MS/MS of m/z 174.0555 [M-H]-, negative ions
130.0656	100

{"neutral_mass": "175.0633", "formula": "C10H9NO2", "fragments": "130.0656 C9H8N-", "neutral_losses": "CO2 (carbon dioxide) to 130.0656", "rdbe": "7", "name": "7-methyl-1H-indole-2-carboxylic acid", "smiles": "Cc1cccc2cc(C(=O)O)[nH]c12", "instrument": "Orbitrap ID-X", "collision_energy": "NCE 30"}
